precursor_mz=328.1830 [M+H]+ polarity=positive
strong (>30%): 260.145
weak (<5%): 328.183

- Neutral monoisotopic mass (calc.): 327.1747
- Top-ranked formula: C19H22FN3O
- Which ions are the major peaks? 260.145 C16H19FNO+
- Can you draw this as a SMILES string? O=C(C1CC1c1ccc(F)cc1)N1CCCCC1Cn1cccn1
- Chemical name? 1-[2-(4-fluorophenyl)cyclopropanecarbonyl]-2-[(1H-pyrazol-1-yl)methyl]piperidine
- Instrument: Bruker timsTOF Pro 2
- Collision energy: 20 eV
- Collision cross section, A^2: 182.3
